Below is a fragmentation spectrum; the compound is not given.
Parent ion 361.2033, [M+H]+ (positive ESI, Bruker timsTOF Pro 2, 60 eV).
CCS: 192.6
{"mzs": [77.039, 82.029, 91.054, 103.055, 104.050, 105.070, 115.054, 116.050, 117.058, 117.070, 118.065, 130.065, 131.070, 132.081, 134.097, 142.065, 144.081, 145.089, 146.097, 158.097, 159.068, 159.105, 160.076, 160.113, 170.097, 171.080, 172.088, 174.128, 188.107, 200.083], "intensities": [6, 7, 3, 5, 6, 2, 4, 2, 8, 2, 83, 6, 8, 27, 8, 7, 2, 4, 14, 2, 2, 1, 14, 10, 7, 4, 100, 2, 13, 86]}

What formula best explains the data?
C22H24N4O
Give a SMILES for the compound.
CCc1cccc2c1N(C(=O)Cc1nnc(-c3ccccc3)n1C)CCC2
